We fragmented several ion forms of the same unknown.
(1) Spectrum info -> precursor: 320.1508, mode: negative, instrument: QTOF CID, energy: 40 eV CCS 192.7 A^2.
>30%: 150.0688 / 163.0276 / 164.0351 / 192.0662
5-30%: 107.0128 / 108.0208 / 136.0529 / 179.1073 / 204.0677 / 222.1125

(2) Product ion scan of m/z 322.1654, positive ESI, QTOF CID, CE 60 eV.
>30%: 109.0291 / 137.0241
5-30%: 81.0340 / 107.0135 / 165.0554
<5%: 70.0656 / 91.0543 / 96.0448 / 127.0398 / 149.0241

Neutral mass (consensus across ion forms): 321.1581 from 320.1508 as [M-H]-, 321.1581 from 322.1654 as [M+H]+
What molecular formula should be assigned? C17H23NO5
Can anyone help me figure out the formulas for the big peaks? from the [M+H]+ precursor, 165.0554 C9H9O3+; 109.0291 C6H5O2+; 107.0135 C6H3O2+; 81.0340 C5H5O+
Best-matching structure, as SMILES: CCCOc1ccc(C(=O)N2CCC(C(=O)O)C2)cc1OCC
